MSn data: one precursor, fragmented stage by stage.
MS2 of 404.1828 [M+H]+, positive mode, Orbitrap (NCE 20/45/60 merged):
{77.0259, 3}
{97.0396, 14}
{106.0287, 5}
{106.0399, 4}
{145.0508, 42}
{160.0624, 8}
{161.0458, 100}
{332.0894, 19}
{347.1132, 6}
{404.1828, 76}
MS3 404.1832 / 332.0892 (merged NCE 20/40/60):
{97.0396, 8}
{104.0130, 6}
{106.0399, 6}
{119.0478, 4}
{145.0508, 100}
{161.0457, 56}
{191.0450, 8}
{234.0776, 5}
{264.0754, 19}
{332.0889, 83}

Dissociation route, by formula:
C21H22N7O2+, minus C5H12 gives C16H10N7O2+
FORMULA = C21H21N7O2
SMILES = CCc1cc(-c2nc(-c3cnc4cnccn34)no2)c2c(CC(C)(C)C)noc2n1
